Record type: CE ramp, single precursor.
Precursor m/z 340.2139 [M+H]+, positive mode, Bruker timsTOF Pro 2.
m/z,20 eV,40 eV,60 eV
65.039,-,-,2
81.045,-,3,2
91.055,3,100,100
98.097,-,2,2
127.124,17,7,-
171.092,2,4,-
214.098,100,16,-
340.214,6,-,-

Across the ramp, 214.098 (C12H12N3O+) is the base peak at the low end and 91.055 (C7H7+) at the high end.
Which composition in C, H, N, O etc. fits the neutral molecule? C19H25N5O. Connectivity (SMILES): O=C(NCc1nccn1Cc1ccccc1)N1CCN(C2CC2)CC1.
